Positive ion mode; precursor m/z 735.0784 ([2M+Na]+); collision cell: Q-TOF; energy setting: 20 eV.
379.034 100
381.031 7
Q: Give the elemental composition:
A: C15H11F3N2O3S
